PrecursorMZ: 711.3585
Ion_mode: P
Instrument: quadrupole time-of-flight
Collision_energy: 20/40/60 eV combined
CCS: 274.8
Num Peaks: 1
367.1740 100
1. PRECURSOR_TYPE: [2M+Na]+
2. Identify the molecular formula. C18H24N4O3
3. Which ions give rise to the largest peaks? 367.1740 C18H24N4NaO3+
